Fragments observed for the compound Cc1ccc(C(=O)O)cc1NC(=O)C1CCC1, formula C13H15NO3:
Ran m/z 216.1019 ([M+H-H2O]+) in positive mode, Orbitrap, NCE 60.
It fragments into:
• 55.018 / 8 C3H3O+
• 55.054 / 100 C4H7+
• 79.054 / 20 C6H7+
• 95.049 / 14 C6H7O+
• 96.044 / 10 C5H6NO+
• 106.065 / 11 C7H8N+
• 115.054 / 6
• 117.057 / 17 C8H7N+
